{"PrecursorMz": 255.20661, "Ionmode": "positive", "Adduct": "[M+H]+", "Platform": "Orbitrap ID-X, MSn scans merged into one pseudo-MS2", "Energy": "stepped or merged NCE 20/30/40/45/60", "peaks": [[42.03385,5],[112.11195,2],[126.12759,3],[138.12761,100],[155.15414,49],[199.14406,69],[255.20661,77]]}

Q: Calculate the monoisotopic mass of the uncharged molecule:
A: 254.1994
Q: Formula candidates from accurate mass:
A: C14H26N2O2 (-0.4 ppm)
Q: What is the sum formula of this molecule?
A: C14H26N2O2
Q: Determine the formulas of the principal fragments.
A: 199.14406 C10H19N2O2+; 155.15414 C9H19N2+; 138.12761 C9H16N+
Q: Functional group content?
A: secondary amine, carbamate, piperidine
Q: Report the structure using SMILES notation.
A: CC(C)(C)OC(=O)N1CCC2(CCNCC2)CC1
